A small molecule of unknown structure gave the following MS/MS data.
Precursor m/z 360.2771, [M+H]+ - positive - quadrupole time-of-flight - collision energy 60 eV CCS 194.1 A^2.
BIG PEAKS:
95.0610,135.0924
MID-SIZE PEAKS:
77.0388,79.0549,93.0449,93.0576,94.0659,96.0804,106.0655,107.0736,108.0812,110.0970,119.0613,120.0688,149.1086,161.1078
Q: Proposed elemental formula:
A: C20H33N5O
Q: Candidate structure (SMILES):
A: CN(CC1CCCN(C)C1c1cnn(C)c1)C(=O)NCCC1=CCCC1
